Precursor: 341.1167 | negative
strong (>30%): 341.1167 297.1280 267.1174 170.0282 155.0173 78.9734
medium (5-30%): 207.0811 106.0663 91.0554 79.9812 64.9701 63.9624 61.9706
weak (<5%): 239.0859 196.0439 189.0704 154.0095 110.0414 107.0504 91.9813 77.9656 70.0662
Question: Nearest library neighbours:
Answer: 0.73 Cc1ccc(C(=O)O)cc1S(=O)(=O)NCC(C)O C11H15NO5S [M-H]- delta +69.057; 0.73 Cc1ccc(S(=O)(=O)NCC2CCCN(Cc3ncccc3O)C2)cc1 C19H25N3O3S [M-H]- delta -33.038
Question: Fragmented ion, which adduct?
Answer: [M-H]-
Question: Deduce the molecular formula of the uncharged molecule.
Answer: C15H22N2O5S
Question: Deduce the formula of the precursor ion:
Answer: C15H21N2O5S-
Question: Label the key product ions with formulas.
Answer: 297.1280 C14H21N2O3S-; 267.1174 C13H19N2O2S-; 170.0282 C7H8NO2S-; 155.0173 C7H7O2S-; 91.0554 C7H7-; 78.9734 HNO2S-; 64.9701 HO2S-; 63.9624 O2S-
Question: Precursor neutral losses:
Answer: CO2 (carbon dioxide) to 297.1280
Question: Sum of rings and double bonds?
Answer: 6
Question: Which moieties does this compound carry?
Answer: carboxylic acid; tertiary amine; sulfonamide; benzene ring
Question: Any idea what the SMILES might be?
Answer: Cc1cc(C(=O)O)ccc1S(=O)(=O)NCCN1CCCOCC1
Question: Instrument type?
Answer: Orbitrap ID-X, MSn scans merged into one pseudo-MS2
Question: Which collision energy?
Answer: merged NCE 20/30/40/60
